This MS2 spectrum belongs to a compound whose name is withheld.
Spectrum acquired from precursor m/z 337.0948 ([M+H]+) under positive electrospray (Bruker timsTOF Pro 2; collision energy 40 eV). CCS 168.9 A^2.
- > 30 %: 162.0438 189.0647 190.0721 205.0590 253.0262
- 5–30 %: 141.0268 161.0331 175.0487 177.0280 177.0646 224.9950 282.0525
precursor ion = C12H16F3N4O2S+
formula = C12H15F3N4O2S
smiles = CCNc1ncc(S(=O)(=O)NCC(C)C#N)cc1C(F)(F)F
